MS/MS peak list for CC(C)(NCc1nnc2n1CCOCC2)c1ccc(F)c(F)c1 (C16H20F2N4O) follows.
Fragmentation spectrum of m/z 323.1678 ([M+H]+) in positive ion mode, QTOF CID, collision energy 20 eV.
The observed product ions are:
mz_values <- c(140.0822, 152.0825, 155.0670, 169.1091, 323.1683)
intensity_values <- c(102, 73, 81, 999, 157)
CCS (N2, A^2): 167.9
